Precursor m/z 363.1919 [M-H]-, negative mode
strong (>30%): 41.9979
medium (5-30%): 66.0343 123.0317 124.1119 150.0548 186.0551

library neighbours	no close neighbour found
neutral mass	364.1998
formula	C19H28N2O5
smiles	COC(=O)C(CC(C)C)NC(=O)CCCNC(=O)c1ccc(OC)cc1
name	methyl N-(4-(((4-methoxyphenyl)carbonyl)amino)butanoyl)leucinate
instrument	Orbitrap ID-X
collision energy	NCE 60%
